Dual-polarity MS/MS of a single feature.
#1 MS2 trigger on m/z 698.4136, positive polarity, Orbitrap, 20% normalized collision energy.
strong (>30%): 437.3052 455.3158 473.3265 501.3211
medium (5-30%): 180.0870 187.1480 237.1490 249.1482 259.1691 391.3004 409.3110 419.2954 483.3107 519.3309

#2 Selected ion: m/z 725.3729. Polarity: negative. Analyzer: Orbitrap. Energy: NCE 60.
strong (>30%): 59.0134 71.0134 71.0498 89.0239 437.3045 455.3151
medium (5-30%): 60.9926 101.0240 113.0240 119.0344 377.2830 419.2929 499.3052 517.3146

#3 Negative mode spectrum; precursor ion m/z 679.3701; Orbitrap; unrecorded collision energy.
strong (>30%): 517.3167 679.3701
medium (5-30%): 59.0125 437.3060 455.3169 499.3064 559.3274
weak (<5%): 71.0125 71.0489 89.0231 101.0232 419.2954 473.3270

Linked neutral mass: 680.3798 from 698.4136 as [M+NH4]+, 680.3747 from 725.3729 as [M+HCOO]-, 680.3774 from 679.3701 as [M-H]-
formula: C36H56O12
fragments: from the [M+NH4]+ precursor, 501.3211 C30H45O6+; 483.3107 C30H43O5+; 473.3265 C29H45O5+; 455.3158 C29H43O4+; 437.3052 C29H41O3+
np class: Terpenoids / Triterpenoids
smiles: CC1CCC2(C(=O)OC3OC(CO)C(O)C(O)C3O)CCC3(C)C(=CCC4C5(C)CC(O)C(O)C(C)(C(=O)O)C5CCC43C)C2C1(C)O
